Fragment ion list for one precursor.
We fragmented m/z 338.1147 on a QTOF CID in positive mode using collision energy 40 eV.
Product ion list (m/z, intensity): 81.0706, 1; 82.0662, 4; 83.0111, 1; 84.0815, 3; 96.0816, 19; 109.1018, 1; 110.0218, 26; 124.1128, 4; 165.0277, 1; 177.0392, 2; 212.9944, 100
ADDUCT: [M+H]+
FORMULA: C13H18F3N3O2S
SMILES: O=S(=O)(c1cnn(CC(F)(F)F)c1)N1CCCC(C2CC2)C1
